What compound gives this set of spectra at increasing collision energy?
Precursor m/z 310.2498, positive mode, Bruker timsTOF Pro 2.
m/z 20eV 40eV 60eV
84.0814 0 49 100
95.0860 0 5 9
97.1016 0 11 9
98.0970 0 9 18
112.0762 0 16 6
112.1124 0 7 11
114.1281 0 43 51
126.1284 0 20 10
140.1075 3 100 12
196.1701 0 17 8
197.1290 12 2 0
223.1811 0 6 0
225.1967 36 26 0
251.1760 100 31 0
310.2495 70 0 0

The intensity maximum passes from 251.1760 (C14H23N2O2+) at low energy to 84.0814 (C5H10N+) at high energy.
How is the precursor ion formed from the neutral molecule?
[M+H]+
Major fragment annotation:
251.1760 C14H23N2O2+; 225.1967 C13H25N2O+; 197.1290 C10H17N2O2+; 196.1701 C12H22NO+; 140.1075 C8H14NO+; 126.1284 C8H16N+; 114.1281 C7H16N+; 112.1124 C7H14N+
Molecular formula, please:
C17H31N3O2
Molecular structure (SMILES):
CC1CCCN(C(=O)C2CCCN(C(=O)NC(C)C)C2)CC1
